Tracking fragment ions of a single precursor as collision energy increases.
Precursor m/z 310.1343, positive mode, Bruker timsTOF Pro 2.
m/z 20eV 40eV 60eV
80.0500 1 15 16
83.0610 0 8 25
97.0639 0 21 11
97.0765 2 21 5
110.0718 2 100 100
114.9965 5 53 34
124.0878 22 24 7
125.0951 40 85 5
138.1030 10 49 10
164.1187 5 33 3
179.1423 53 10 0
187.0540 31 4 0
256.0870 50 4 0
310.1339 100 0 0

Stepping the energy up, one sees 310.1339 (C13H20N5O2S+) lose its lead to 110.0718 (C5H8N3+).
{"adduct": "[M+H]+", "fragments": "256.0870 C9H14N5O2S+; 187.0540 C7H11N2O2S+; 124.0878 C6H10N3+; 114.9965 C3H3N2OS+; 110.0718 C5H8N3+; 97.0765 C5H9N2+; 80.0500 C5H6N+", "formula": "C13H19N5O2S", "smiles": "CC(C)c1n[nH]cc1NS(=O)(=O)c1ccnn1C1CCC1"}
